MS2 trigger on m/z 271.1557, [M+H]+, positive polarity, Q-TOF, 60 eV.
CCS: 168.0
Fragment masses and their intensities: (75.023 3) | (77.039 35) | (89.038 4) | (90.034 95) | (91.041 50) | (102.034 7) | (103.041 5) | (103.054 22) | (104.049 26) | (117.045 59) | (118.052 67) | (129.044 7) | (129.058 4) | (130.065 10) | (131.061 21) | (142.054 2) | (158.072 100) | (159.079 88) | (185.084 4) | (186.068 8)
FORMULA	C15H18N4O
SMILES	Cc1nnc(-c2ccc(C(=O)NC3CC3(C)C)cc2)[nH]1
